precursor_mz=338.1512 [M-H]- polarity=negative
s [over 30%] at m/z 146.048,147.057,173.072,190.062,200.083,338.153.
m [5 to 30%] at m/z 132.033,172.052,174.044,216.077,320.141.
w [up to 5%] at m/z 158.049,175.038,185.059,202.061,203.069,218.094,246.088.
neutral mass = 339.1583
candidate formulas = C19H21N3O3 (+0.5 ppm), C12H27ClN5O2P (-1.8 ppm), C12H26N3O6P (+7.5 ppm), C15H17N9O (+8.5 ppm); 45 CHNOPSFCl formulas within 10 ppm
formula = C19H21N3O3
precursor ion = C19H20N3O3-
fragments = 200.083 C11H10N3O-; 190.062 C9H8N3O2-; 172.052 C9H6N3O-; 147.057 C8H7N2O-; 146.048 C8H6N2O-
smiles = c1cc(C(=O)NC(C)C(O)Cc2ccccc2)cc2c1[nH]c(=O)n2C
name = N-(3-hydroxy-4-phenylbutan-2-yl)-3-methyl-2-oxo-2,3-dihydro-1H-1,3-benzodiazole-5-carboxamide
instrument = Bruker timsTOF Pro 2
collision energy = 40 eV
ccs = 191.5
